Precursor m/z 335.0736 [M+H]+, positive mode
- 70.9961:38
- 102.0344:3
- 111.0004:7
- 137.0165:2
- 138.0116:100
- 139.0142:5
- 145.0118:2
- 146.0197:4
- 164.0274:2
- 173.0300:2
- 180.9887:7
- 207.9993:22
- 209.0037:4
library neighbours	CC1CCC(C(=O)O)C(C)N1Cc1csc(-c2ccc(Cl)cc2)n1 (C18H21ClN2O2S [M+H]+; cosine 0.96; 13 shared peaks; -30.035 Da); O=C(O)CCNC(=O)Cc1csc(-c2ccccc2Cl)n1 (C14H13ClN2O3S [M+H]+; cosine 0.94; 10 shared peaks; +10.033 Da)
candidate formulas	C15H15ClN4OS (+2.4 ppm), C11H21Cl2FN2O2S (-6.5 ppm), C13H19O6PS (+7.0 ppm), C10H7FN10O3 (-7.0 ppm), C16H16ClN2O2P (+7.6 ppm); 102 CHNOPSFCl formulas within 10 ppm
formula	C15H15ClN4OS
fragments	207.9993 C10H7ClNS+
smiles	Cc1nc(CN(C)Cc2csc(-c3ccc(Cl)cc3)n2)no1
name	{[2-(4-chlorophenyl)-1,3-thiazol-4-yl]methyl}(methyl)[(5-methyl-1,2,4-oxadiazol-3-yl)methyl]amine
instrument	Bruker timsTOF Pro 2
collision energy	60 eV
ccs	176.4
